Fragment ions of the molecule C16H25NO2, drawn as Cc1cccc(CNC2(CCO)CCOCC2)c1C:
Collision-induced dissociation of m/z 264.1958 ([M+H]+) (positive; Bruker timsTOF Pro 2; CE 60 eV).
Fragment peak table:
	77.0387: I = 49 [C6H5+]
	79.0544: I = 24 [C6H7+]
	91.0543: I = 100 [C7H7+]
	103.0542: I = 24 [C8H7+]
	104.0619: I = 26 [C8H8+]
	115.0545: I = 13 [C9H7+]
	117.0700: I = 21 [C9H9+]
	119.0859: I = 94 [C9H11+]
CCS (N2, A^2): 162.5
